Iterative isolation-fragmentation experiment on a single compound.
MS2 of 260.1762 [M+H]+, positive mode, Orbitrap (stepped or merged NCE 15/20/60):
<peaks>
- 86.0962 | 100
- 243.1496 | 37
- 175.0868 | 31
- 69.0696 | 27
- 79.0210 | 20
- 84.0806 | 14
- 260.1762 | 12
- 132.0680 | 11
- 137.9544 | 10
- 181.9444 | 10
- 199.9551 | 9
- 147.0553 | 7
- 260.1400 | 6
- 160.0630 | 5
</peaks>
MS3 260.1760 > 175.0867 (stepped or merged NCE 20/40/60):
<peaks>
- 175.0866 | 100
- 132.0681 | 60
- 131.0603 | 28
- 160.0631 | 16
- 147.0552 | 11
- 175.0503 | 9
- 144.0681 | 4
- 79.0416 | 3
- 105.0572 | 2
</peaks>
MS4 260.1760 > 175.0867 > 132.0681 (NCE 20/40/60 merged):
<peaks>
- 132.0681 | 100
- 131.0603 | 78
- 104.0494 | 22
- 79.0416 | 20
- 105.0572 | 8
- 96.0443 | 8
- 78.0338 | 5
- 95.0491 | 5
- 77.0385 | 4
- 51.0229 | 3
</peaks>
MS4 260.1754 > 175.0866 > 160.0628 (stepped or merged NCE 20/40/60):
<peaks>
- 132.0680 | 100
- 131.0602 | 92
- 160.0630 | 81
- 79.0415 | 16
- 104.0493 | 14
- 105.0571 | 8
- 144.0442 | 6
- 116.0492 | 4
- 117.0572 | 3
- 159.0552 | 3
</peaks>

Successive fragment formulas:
C15H22N3O+ -(C5H11N)-> C10H11N2O+ -(C2H3O)-> C8H8N2+
C15H22N3O+ -(C5H11N)-> C10H11N2O+ -(CH3)-> C9H8N2O+
Formula: C15H21N3O
Class: Quinolines and derivatives / Aminoquinolines and derivatives
Smiles: COc1cc(NC(C)CCCN)c2ncccc2c1
Name: Primaquine
